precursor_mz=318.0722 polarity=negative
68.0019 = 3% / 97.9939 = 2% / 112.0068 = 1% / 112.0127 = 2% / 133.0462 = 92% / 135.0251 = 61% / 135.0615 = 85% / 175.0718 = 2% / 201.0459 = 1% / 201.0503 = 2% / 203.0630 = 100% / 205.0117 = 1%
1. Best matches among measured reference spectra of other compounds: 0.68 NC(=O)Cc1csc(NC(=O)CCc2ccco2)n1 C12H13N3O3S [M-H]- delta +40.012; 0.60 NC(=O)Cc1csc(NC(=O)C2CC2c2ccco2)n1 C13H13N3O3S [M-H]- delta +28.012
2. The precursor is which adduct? [M-H]-
3. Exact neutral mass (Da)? 319.0791
4. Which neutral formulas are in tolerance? C13H8F3N7 (+0.5 ppm), C15H14FN3O2S (+1.3 ppm), C18H13N3OS (+4.8 ppm); 63 CHNOPSFCl formulas within 10 ppm
5. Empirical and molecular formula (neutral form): C15H14FN3O2S
6. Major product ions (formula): 135.0615 C9H8F-, 135.0251 C8H4FO-, 133.0462 C9H6F-
7. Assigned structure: NC(=O)Cc1csc(NC(=O)C2(c3ccc(F)cc3)CC2)n1
8. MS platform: Bruker timsTOF Pro 2
9. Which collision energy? 60 eV
10. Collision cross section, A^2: 176.6
